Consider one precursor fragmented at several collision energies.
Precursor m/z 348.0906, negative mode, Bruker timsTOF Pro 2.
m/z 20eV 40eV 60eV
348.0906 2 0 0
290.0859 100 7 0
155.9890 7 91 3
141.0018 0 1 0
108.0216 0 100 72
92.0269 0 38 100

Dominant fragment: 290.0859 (C15H16NO3S-) at low energy, 92.0269 (C6H4O-) at high energy.
Ionized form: [M-H]-. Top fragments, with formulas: 290.0859 C15H16NO3S-; 155.9890 C6H4O3S-; 92.0269 C6H4O-. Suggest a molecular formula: C17H19NO5S. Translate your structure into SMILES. Cc1ccc(C)c(N(C)S(=O)(=O)c2ccc(OCC(=O)O)cc2)c1.
